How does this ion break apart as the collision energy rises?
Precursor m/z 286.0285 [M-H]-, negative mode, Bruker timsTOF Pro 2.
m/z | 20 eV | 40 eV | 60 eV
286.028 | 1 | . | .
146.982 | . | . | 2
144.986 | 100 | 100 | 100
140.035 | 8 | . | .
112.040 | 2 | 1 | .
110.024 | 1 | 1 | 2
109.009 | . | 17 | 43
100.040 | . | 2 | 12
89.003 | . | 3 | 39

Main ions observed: 144.986 C6H3ClFO-; 109.009 C6H2FO-; 100.040 C4H6NO2-; 89.003 C6HO-. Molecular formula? C12H11ClFNO4. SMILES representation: C1(NC(=O)COc2ccc(F)cc2Cl)(C(=O)O)CC1. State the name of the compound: 1-[2-(2-chloro-4-fluorophenoxy)acetamido]cyclopropane-1-carboxylic acid.
